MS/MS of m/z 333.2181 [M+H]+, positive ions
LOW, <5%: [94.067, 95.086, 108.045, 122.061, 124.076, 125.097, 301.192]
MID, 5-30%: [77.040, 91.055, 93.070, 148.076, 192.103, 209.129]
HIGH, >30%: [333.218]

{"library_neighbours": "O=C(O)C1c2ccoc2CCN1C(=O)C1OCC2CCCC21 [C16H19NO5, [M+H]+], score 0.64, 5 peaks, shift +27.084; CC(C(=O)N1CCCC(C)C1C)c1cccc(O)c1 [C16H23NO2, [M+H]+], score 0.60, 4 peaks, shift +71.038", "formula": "C19H28N2O3", "fragments": "93.070 C7H9+; 91.055 C7H7+; 77.040 C6H5+", "rdbe": "7", "groups": "methoxy; secondary amine; pyridine", "smiles": "C12(CCC1)C(NCc1ccncc1OCC1CCOC1)CC2OC", "instrument": "Bruker timsTOF Pro 2", "collision_energy": "stepped 20/40/60 eV", "ccs": "176.4"}
